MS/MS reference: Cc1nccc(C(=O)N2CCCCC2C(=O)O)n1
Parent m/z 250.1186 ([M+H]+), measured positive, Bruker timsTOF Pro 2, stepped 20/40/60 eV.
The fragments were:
79.0299  0.02 C4H3N2+, 82.0655  0.03 C5H8N+, 84.0814  0.31 C5H10N+, 93.0451  0.03 C5H5N2+, 94.0530  0.08 C5H6N2+, 95.0608  0.89 C5H7N2+, 111.0560  0.07, 123.0557  0.26 C6H7N2O+, 128.0711  0.08 C6H10NO2+, 139.0505  0.11, 178.1342  0.07 C10H16N3+, 206.1292  0.22 C11H16N3O+, 222.1245  0.03 C11H16N3O2+, 250.1190  1.00 C12H16N3O3+
Ion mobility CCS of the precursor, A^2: 161.2
